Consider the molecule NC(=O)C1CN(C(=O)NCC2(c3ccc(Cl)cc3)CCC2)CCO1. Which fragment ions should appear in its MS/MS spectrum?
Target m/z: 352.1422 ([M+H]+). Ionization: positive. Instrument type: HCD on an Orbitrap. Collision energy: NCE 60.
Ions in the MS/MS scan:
TALL, >30%: 86.060 [C4H8NO+]
MEDIUM, 5-30%: 125.015 [C7H6Cl+], 58.065 [C3H8N+], 131.081 [C5H11N2O2+], 56.049 [C3H6N+]
SHORT, <5%: 102.055 [C4H8NO2+], 114.055 [C5H8NO2+]
